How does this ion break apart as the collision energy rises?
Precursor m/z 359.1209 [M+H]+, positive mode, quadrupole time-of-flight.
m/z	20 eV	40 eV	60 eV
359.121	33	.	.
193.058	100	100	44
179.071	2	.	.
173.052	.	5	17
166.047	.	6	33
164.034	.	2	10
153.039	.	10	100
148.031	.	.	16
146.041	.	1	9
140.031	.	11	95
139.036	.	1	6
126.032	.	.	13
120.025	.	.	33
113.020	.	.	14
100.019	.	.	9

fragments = 193.058 C10H7F2N2+; 113.020 C6H3F2+
formula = C19H16F2N2O3
smiles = Fc1cccc(F)c1-n1ccc(COc2ccc3c(c2)OCCCO3)n1
